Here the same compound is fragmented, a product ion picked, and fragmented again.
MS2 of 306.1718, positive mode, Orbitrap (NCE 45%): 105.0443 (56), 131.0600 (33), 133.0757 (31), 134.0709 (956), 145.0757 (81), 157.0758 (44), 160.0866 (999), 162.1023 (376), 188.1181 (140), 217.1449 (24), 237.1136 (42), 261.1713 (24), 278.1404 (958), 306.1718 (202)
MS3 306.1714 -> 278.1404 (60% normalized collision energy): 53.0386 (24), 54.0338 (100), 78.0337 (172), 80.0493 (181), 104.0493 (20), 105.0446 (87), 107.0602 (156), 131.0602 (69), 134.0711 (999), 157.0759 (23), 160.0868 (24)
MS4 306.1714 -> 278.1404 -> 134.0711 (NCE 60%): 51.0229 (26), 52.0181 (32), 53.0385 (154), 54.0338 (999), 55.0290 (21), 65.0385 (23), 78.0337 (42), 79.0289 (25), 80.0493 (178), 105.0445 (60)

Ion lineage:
C18H20N5+ -(C2H4)-> C16H16N5+ -(C9H8N2)-> C7H8N3+
- What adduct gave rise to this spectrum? [M+H]+
- Which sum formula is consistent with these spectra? C18H19N5
- Any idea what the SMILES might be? c1ccc2c(c1)ncn2C1CN(c2cc(C3CCC3)ncn2)C1
